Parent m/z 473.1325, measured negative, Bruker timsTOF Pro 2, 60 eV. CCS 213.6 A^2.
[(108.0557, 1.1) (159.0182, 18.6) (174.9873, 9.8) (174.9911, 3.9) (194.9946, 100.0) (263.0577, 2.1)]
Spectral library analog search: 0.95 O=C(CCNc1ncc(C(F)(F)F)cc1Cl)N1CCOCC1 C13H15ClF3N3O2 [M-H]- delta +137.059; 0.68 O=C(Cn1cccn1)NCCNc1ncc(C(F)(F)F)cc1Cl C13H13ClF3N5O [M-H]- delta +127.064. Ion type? [M+HCOO]-. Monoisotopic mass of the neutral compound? 428.1339. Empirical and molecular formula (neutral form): C18H20ClF3N6O. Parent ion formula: C19H21ClF3N6O3-. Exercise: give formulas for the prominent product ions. 194.9946 C6H3ClF3N2-, 174.9873 C6H2ClF2N2-, 159.0182 C6H2F3N2-. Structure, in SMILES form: C1CCc2nnc(CNC(=O)C3CCN(c4ncc(C(F)(F)F)cc4Cl)CC3)n21.
